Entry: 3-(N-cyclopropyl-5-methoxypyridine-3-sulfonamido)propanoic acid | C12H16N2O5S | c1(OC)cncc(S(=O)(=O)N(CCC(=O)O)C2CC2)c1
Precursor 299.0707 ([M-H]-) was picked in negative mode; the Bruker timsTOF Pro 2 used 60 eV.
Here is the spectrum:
MAJOR: 93.023, 108.046. MODERATE: 63.962, 110.025, 172.006. MINOR: 64.970, 94.030, 107.991, 172.011.
